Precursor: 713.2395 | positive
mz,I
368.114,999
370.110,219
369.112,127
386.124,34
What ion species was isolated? [2M+Na]+
Anyone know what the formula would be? C18H20ClN3O2
Instrument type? Bruker timsTOF Pro 2
CE: 60 eV
Collision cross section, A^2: 236.9
